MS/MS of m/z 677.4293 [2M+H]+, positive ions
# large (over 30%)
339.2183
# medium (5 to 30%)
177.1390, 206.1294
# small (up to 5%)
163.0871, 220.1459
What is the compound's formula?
C20H26N4O
Give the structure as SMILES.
c1ccccc1C1CN(C)CCN1C(=O)Cc1n[nH]c2c1CCCC2
Instrument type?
Bruker timsTOF Pro 2
CE:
40 eV
Collision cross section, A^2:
265.0
